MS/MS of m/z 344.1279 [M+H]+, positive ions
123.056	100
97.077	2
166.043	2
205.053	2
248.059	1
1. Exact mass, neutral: 343.1200
2. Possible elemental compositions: C17H18ClN5O (+1.9 ppm), C9H19ClF5N5O (+2.3 ppm), C13H24Cl2FN3O2 (-6.8 ppm); 69 CHNOPSFCl formulas within 10 ppm
3. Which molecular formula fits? C17H18ClN5O
4. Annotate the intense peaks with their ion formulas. 123.056 C6H7N2O+
5. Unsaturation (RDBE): 11
6. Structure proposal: CCc1c(NC(=O)c2cnn(C)c2C)cnn1-c1ccccc1Cl
7. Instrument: Bruker timsTOF Pro 2
8. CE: 40 eV
9. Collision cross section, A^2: 184.2
